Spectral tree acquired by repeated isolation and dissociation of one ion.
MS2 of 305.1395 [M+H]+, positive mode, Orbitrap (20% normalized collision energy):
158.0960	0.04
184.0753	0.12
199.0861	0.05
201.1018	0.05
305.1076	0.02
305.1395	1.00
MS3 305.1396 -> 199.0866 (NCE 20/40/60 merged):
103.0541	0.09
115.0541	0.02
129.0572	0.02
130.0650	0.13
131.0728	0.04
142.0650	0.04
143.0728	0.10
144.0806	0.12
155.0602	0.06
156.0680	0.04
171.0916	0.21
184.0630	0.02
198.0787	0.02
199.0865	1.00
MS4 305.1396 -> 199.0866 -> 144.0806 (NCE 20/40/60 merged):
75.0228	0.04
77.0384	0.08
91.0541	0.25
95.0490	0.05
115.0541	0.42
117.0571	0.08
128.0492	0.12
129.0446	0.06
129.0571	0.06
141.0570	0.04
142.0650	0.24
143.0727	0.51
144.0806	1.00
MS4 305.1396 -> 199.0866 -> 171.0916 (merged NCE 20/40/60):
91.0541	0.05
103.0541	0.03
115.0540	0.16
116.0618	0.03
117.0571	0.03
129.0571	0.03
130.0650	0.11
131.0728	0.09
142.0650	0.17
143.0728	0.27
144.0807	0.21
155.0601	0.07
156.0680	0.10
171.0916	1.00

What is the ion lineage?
C18H17N4O+ -(C6H6N2)-> C12H11N2O+ -(C2HNO)-> C10H10N+
C18H17N4O+ -(C6H6N2)-> C12H11N2O+ -(CO)-> C11H11N2+
{"formula": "C18H16N4O", "smiles": "Cc1ccc2nc(C)c(C(=O)NN=Cc3cccnc3)cc2c1", "name": "2,6-dimethyl-N'-(3-pyridinylmethylene)-3-quinolinecarbohydrazide"}
